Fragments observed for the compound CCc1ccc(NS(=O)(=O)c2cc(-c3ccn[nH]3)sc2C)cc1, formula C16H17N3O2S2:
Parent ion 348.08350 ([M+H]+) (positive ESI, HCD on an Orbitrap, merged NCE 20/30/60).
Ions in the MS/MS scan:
91.05388	9
93.06952	29
96.00239	17
103.05360	6
106.06477	78
119.05998	11
120.08030	74
121.08804	100
131.06000	14
163.03217	43
164.04000	44
165.04762	24
226.99389	19
284.12183	14
348.08270	92
